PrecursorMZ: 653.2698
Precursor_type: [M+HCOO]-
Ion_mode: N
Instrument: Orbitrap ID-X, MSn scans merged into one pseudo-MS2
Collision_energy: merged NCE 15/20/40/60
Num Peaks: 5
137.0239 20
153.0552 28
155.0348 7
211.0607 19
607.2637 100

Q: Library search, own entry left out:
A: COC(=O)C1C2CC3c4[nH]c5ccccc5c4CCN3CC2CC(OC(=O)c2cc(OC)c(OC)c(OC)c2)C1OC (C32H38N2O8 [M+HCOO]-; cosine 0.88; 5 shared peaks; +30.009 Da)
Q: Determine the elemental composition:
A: C33H40N2O9
Q: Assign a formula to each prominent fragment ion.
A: 607.2637 C33H39N2O9-; 211.0607 C10H11O5-; 155.0348 C7H7O4-; 153.0552 C8H9O3-
Q: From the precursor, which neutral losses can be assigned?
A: CH2O2 (formic acid from the adduct) to 607.2637
Q: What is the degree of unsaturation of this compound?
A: 15
Q: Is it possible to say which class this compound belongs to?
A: Alkaloids and derivatives / Yohimbine alkaloids
Q: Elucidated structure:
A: COC(=O)C1C2CC3c4[nH]c5cc(OC)ccc5c4CCN3CC2CC(OC(=O)c2cc(OC)c(OC)c(OC)c2)C1OC
Q: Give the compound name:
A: reserpine
Q: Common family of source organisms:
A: Apocynaceae
